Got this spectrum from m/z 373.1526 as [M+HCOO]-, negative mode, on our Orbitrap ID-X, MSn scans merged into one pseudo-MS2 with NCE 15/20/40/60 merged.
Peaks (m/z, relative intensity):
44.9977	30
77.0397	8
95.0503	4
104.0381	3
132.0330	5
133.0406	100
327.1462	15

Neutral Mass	328.1535
Formula	C17H20N4O3
Smiles	Cc1noc(C)c1CCC(=O)NCCn1cc(-c2ccco2)cn1
